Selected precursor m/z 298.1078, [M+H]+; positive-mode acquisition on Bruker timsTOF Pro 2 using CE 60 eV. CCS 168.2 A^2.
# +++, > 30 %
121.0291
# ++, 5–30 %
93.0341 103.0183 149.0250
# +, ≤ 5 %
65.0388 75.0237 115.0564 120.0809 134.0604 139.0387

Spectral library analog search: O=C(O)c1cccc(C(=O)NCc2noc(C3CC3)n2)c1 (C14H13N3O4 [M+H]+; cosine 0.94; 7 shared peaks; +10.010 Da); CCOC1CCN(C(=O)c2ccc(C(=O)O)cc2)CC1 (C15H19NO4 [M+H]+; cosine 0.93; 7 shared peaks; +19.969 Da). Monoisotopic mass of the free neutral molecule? 297.1001. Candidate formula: C17H15NO4. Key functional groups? carboxylic acid; amide; benzene ring. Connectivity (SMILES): Cc1ccc2c(c1)OCCN2C(=O)c1cccc(C(=O)O)c1. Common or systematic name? 3-(7-methyl-3,4-dihydro-2H-1,4-benzoxazine-4-carbonyl)benzoic acid.
